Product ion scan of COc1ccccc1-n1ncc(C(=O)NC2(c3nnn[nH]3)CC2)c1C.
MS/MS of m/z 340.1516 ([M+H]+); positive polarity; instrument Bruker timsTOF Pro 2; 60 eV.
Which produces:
- tall [above 30% of base peak]: 200.058, 183.056, 172.063, 143.061
- medium [5-30%]: 215.083, 171.058, 148.076, 144.068, 134.060, 117.060, 102.036
- short [below 5%]: 199.048, 173.046, 156.072, 155.062, 133.052, 129.056, 107.049, 105.058, 89.040
Collision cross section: 262.2
